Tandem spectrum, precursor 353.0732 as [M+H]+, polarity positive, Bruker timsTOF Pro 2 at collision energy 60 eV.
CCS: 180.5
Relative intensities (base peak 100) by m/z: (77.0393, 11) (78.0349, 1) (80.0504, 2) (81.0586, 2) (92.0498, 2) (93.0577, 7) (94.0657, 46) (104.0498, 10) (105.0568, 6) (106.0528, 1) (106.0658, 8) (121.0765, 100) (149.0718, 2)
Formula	C16H17ClN2O3S
Smiles	CCC(=O)Nc1cccc(NS(=O)(=O)c2ccc(Cl)cc2)c1C
Name	N-[3-(4-chlorobenzenesulfonamido)-2-methylphenyl]propanamide
